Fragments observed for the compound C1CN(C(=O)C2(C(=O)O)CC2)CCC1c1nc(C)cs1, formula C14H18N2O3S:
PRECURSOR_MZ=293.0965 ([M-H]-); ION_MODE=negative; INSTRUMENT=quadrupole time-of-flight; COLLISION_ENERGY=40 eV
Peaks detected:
+++ (> 30 %): m/z 110.0607
++ (5–30 %): m/z 83.0493 84.0453 98.0058 177.1036
+ (≤ 5 %): m/z 112.0116 149.1105
Ion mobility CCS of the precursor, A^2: 250.9
